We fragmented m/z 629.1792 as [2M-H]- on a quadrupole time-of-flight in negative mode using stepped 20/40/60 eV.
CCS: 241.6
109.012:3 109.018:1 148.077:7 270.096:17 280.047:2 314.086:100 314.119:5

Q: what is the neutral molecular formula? C17H17NO3S
functional_groups: carboxylic acid, amide, benzene ring, thiophene
Structural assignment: O=C(O)c1ccc(CCC(=O)N2CCc3sccc3C2)cc1
